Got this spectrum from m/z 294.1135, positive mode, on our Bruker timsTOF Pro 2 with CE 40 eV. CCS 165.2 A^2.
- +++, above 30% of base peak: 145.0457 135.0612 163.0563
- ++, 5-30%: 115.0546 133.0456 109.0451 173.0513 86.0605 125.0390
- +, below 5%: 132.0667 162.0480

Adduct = [M+H]+
Formula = C15H16FNO4
Diagnostic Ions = 109.0451 = fluorobenzyl
Smiles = O=C(O)C1CN(C(=O)C2CC2c2cccc(F)c2)CCO1
